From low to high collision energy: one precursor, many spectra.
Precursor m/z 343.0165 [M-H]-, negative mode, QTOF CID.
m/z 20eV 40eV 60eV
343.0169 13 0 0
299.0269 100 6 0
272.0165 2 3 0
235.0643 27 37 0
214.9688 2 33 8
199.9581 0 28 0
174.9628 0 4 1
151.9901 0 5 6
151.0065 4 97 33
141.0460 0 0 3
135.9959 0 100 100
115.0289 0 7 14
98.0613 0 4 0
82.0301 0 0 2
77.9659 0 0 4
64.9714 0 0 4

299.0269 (C12H12ClN2O3S-) rules the low-energy spectrum, and 135.9959 (C7H3ClN-) rules the high-energy one.
MolecularFormula: C13H13ClN2O5S
Structural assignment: COC1(C(=O)O)CCN(S(=O)(=O)c2cc(Cl)ccc2C#N)C1
